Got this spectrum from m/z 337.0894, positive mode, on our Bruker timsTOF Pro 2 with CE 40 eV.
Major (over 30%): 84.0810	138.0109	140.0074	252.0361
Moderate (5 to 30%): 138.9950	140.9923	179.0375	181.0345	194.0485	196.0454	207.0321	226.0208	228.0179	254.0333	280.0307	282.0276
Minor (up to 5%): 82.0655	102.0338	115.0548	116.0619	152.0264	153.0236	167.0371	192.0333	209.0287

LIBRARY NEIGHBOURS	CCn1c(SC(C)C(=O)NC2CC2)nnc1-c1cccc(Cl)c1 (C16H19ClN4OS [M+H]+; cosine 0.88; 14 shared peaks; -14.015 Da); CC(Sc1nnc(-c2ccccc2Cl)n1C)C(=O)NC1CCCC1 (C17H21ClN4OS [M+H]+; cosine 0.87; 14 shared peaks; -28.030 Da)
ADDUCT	[M+H]+
NEUTRAL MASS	336.0812
FORMULA	C15H17ClN4OS
FRAGMENTS	280.0307 C12H11ClN3OS+; 252.0361 C11H11ClN3S+; 226.0208 C9H9ClN3S+; 194.0485 C9H9ClN3+; 84.0810 C5H10N+
SMILES	CC(Sc1nnc(-c2ccccc2Cl)n1C)C(=O)NC1CC1
NAME	2-{[5-(2-chlorophenyl)-4-methyl-4H-1,2,4-triazol-3-yl]sulfanyl}-N-cyclopropylpropanamide
